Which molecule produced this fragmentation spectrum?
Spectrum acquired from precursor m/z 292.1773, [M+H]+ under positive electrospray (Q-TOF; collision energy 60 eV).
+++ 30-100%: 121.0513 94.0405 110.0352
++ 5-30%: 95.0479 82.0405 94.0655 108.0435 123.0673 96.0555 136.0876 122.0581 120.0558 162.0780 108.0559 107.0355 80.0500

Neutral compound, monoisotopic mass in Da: 291.1695. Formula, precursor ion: C14H22N5O2+. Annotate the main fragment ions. 162.0780 C7H8N5+, 121.0513 C5H5N4+, 95.0479 C6H7O+, 94.0655 C6H8N+, 80.0500 C5H6N+. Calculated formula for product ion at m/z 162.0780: C7H8N5+. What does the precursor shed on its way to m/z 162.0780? C7H14O2. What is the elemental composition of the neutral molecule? C14H21N5O2. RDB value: 7. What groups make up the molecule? methoxy, aniline nitrogen, morpholine, pyrimidine. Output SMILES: COCC1CN(c2cc3nncn3c(C)n2)CC(C)(C)O1.
